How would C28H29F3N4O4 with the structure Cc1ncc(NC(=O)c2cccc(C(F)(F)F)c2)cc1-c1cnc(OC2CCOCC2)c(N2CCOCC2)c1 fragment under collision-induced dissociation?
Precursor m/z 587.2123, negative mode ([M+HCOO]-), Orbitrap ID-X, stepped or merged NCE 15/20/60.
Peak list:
541.2045 | 1.00
457.1471 | 0.16
311.1137 | 0.14
397.0901 | 0.14
145.0270 | 0.10
398.1105 | 0.09
425.1213 | 0.08
281.1033 | 0.05
